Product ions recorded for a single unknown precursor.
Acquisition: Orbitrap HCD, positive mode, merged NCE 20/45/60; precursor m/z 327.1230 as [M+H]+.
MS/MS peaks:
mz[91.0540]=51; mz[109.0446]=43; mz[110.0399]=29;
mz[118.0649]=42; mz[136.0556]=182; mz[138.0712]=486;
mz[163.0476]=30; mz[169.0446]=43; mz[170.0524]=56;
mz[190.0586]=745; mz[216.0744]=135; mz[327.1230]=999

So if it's [M+H]+, the molecule itself is 327.1230 - 1.0073 = 326.1157 Da.
28 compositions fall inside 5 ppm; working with C15H14F4N4 (+0.8 ppm; RDBE 9).
Annotated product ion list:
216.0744 C9H9F3N3+, loss of C6H6FN
190.0586 C7H7F3N3+, loss of C8H8FN
170.0524 C7H6F2N3+, loss of C8H9F2N
138.0712 C8H9FN+, loss of C7H6F3N3
136.0556 C8H7FN+, loss of C7H8F3N3
Substructures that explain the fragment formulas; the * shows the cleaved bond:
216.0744 *CCN(CC*)c1nccc(C(F)(F)F)n1
The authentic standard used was 2-[4-(4-fluorophenyl)piperazin-1-yl]-4-(trifluoromethyl)pyrimidine, C15H14F4N4, SMILES C1CN(c2nccc(C(F)(F)F)n2)CCN1c1ccc(F)cc1.
